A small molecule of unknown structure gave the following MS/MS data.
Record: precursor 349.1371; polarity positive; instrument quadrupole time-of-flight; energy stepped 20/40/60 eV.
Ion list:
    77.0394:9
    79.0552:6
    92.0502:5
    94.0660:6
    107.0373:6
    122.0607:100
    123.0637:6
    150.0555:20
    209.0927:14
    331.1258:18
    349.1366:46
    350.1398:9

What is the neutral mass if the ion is [M+H]+? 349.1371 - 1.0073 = 348.1298 Da.
Formula: C18H18F2N2O3, +3.7 ppm, RDBE 10 (one of 86 candidates at 10 ppm).
Diagnostic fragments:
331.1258 C18H17F2N2O2+, loss of water (H2O)
209.0927 C10H13N2O3+, loss of C8H6F2
150.0555 C8H8NO2+, loss of C10H11F2NO
Fragment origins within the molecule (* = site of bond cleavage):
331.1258 *C1CC(c2ccc(F)c(F)c2)N(C(=O)Cc2cccc(OC)n2)C1
209.0927 *C(O)CN(*)C(=O)Cc1cccc(OC)n1
150.0555 *C(=O)Cc1cccc(OC)n1
Annotated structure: 1-[2-(3,4-difluorophenyl)-4-hydroxypyrrolidin-1-yl]-2-(6-methoxypyridin-2-yl)ethan-1-one (C18H18F2N2O3), COc1cccc(CC(=O)N2CC(O)CC2c2ccc(F)c(F)c2)n1
